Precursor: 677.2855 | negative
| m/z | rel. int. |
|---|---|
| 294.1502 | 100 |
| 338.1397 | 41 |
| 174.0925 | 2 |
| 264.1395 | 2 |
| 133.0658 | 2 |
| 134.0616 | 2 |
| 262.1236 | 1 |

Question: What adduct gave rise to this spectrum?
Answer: [2M-H]-
Question: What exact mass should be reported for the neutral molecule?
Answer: 339.1471
Question: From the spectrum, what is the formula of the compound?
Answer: C20H21NO4
Question: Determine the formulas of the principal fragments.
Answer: 338.1397 C20H20NO4-; 294.1502 C19H20NO2-
Question: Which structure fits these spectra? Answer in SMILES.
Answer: COc1ccc2c(c1)N(C(=O)c1cccc(CC(=O)O)c1)CCCC2
Question: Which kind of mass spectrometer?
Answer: Bruker timsTOF Pro 2
Question: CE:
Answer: 20/40/60 eV combined
Question: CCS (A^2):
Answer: 245.0
